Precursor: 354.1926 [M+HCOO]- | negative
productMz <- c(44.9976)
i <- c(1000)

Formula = C17H27NO4
Class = Tetralins
Name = nadolol
Smiles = CC(C)(C)NCC(O)COc1cccc2c1CC(O)C(O)C2
Instrument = Orbitrap ID-X
Collision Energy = stepped or merged NCE 15/20/60
